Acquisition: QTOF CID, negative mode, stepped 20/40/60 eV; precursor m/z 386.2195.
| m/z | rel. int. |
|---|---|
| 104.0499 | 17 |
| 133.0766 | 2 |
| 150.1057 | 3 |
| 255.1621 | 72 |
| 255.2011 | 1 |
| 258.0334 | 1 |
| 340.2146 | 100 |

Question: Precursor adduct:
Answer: [M+HCOO]-
Question: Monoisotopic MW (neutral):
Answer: 341.2216
Question: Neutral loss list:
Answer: CH2O2 (formic acid from the adduct) to 340.2146
Question: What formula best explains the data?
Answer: C19H27N5O
Question: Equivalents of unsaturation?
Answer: 9
Question: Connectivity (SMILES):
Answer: CC(C)NC(=O)Nc1ccc(CNC2CCCc3c2cnn3C)cc1
Question: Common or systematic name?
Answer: 1-(4-{[(1-methyl-4,5,6,7-tetrahydro-1H-indazol-4-yl)amino]methyl}phenyl)-3-(propan-2-yl)urea
